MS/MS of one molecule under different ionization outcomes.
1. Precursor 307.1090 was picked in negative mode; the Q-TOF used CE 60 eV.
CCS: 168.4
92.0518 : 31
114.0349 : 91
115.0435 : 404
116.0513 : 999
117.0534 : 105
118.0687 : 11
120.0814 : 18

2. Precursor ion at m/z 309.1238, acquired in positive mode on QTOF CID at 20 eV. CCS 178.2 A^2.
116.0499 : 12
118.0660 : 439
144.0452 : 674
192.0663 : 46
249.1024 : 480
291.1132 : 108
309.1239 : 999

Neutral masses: 308.1163 from 307.1090 as [M-H]-, 308.1165 from 309.1238 as [M+H]+.
{"formula": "C18H16N2O3", "fragments": "from the [M-H]- precursor, 116.0513 C8H6N-, 115.0435 C8H5N-, 114.0349 C8H4N-, 92.0518 C6H6N-", "name": "3-[4-(1H-indole-6-amido)phenyl]propanoic acid", "smiles": "O=C(O)CCc1ccc(NC(=O)c2ccc3cc[nH]c3c2)cc1"}
